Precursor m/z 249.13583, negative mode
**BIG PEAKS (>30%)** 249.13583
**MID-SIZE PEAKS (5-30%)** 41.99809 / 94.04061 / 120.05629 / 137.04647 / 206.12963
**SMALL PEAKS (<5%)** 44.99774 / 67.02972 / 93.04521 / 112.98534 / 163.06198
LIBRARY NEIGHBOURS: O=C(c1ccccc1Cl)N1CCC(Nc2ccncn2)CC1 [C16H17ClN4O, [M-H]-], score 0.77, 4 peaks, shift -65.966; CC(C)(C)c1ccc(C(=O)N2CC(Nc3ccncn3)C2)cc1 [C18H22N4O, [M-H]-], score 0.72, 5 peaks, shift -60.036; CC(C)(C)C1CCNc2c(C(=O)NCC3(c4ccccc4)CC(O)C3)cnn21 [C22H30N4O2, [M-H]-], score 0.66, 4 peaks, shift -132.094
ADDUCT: [M-H]-
NEUTRAL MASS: 250.1430
FORMULA: C12H18N4O2
PRECURSOR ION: C12H17N4O2-
FRAGMENTS: 206.12963 C11H16N3O-, 137.04647 C5H5N4O-, 120.05629 C6H6N3-, 94.04061 C4H4N3-, 41.99809 CNO-
NEUTRAL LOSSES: CHNO (isocyanic acid) to 206.12963
DIAGNOSTIC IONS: 41.99809 = cyanate
SMILES: CC(Nc1ccc(C(N)=O)nn1)C1CCOCC1
INSTRUMENT: Orbitrap ID-X
COLLISION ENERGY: NCE 20/45/60 merged
